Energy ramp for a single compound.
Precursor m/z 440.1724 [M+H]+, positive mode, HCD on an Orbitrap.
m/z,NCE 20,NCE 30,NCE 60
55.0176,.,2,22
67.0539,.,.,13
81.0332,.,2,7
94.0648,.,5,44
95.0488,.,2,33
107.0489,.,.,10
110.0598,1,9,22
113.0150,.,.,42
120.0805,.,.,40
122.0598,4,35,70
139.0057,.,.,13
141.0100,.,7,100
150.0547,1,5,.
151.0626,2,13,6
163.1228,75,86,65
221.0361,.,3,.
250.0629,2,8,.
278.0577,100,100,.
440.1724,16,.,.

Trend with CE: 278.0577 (C14H13ClNO3+) dominant early, 141.0100 (C7H6ClO+) dominant late.
What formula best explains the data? C24H26ClN3O3. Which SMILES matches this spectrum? O=C(COc1ccc(Cl)cc1)NCC(c1ccco1)N1CCN(c2ccccc2)CC1.
